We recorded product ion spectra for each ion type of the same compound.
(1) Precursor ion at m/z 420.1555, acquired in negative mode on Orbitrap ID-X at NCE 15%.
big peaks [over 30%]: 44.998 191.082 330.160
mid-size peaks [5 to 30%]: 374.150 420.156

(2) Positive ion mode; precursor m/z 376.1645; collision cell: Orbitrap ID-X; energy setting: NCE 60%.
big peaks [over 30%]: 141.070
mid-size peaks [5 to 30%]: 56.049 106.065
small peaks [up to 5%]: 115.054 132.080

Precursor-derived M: 375.1573 from 420.1555 as [M+HCOO]-; 375.1572 from 376.1645 as [M+H]+.
Anyone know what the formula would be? C22H21N3O3
Which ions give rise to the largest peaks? from the [M+HCOO]- precursor, 374.150 C22H20N3O3-; 330.160 C21H20N3O-; 44.998 CHO2-
Structure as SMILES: O=C(NCc1cccc2ccccc12)NCC1CN(c2ccccc2)C(=O)O1
